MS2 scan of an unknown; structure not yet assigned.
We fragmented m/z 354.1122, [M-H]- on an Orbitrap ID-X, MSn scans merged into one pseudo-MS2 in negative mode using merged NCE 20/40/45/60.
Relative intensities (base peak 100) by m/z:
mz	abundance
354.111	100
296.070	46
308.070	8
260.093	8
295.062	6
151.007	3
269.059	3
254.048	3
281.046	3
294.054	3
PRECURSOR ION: C18H17ClN5O-
FRAGMENTS: 308.070 C16H11ClN5-; 296.070 C15H11ClN5-; 260.093 C15H10N5-
FORMULA: C18H18ClN5O
RDBE: 12
CLASS: Benzene and substituted derivatives / Aniline and substituted anilines
GROUPS: alcohol; aniline nitrogen; benzene ring; pyridine; pyrimidine; aryl chloride
SMILES: OCCCNc1cc(-c2ccnc(Nc3cccc(Cl)c3)n2)ccn1
